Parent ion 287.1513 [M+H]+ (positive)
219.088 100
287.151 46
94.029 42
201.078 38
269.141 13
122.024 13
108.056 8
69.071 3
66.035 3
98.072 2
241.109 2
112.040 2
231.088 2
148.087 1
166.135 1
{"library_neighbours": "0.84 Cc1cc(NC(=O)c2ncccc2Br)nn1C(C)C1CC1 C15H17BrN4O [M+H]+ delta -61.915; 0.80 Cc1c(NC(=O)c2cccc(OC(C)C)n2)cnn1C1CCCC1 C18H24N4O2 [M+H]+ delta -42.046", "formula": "C15H18N4O2", "fragments": "219.088 C10H11N4O2+, 201.078 C10H9N4O+, 94.029 C5H4NO+", "smiles": "Cc1cc(NC(=O)c2cccc(=O)[nH]2)nn1C(C)C1CC1", "name": "N-[1-(1-cyclopropylethyl)-5-methyl-1H-pyrazol-3-yl]-6-oxo-1,6-dihydropyridine-2-carboxamide", "instrument": "Bruker timsTOF Pro 2", "collision_energy": "20/40/60 eV combined"}
